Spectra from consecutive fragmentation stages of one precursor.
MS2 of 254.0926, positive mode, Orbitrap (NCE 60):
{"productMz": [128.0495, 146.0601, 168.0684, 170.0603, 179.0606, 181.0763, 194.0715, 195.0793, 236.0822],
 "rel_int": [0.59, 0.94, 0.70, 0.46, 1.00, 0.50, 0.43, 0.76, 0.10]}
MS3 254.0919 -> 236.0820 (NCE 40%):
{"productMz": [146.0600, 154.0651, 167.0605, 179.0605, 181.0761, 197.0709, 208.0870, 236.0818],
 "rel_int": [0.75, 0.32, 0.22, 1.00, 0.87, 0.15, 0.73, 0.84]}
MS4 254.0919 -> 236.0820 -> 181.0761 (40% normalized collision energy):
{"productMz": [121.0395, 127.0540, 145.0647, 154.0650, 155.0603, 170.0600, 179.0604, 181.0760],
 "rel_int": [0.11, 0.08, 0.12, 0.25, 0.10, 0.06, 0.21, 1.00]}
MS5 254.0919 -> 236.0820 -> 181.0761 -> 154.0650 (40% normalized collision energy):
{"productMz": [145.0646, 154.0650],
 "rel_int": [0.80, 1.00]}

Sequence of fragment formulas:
C14H12N3O2+ -(H2O)-> C14H10N3O+ -(C2HNO)-> C12H9N2+ -(CHN)-> C11H8N+
Q: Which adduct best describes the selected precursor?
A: [M+H]+
Q: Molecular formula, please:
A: C14H11N3O2
Q: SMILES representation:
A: Cn1nc(C(=O)O)c2c(-c3ccccc3)ccnc21
